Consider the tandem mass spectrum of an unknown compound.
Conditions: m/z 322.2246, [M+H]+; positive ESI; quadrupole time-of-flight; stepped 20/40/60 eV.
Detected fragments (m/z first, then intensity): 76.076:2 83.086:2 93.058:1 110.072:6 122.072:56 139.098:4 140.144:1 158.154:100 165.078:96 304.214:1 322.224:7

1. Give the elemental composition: C16H27N5O2
2. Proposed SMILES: CC(O)CN(C(=O)NCc1nnc2n1CCC2)C1CCCCC1
